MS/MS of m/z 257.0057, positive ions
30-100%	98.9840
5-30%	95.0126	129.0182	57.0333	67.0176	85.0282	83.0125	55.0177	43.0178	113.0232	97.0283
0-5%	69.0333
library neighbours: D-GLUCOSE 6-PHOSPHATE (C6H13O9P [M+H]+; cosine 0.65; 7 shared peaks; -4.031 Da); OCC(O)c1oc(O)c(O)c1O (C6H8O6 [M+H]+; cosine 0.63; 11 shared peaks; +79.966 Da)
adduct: [M+H]+
neutral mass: 255.9984
formula: C6H9O9P
fragments: 129.0182 C5H5O4+; 98.9840 H4O4P+; 95.0126 C5H3O2+; 67.0176 C4H3O+; 57.0333 C3H5O+
class: Furanones
groups: lactone; alcohol; phosphate
smiles: O=C1OC(C(O)CO)C(O)=C1OP(=O)(O)O
name: L-Ascorbic acid 2-phosphate
instrument: Orbitrap ID-X
collision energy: 60% (normalized)
